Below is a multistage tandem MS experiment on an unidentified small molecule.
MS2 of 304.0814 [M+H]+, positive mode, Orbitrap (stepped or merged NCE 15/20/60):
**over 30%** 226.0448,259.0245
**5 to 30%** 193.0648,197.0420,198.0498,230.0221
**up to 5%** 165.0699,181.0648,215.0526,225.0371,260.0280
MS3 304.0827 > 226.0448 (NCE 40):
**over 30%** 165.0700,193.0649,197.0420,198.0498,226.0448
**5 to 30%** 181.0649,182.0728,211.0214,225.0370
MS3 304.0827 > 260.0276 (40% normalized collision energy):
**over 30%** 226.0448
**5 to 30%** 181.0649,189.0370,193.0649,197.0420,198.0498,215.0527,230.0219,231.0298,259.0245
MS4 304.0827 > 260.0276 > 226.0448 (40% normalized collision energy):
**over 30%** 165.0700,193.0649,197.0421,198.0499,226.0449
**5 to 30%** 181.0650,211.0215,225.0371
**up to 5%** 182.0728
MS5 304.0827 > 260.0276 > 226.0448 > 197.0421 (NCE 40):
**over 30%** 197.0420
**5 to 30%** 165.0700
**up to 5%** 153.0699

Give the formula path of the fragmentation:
C16H18NOS2+ -(C2H8NS)-> C14H10OS+
FORMULA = C16H17NOS2
SMILES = Cc1sc(CN(C)C)c2c1C(=O)c1ccccc1CS2
